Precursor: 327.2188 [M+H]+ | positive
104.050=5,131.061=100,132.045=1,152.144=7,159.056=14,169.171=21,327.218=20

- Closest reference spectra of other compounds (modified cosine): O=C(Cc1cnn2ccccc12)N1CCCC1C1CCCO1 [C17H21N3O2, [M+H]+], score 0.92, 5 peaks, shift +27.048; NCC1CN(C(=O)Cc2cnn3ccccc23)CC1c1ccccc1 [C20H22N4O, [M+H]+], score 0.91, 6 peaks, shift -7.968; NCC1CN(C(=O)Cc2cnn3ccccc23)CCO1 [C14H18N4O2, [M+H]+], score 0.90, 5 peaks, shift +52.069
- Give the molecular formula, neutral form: C19H26N4O
- What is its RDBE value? 9
- Structure, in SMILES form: O=C(Cc1cnn2ccccc12)N1CCCC(C2CCNCC2)C1
- MS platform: Bruker timsTOF Pro 2
- Collision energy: 40 eV
- CCS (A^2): 172.7
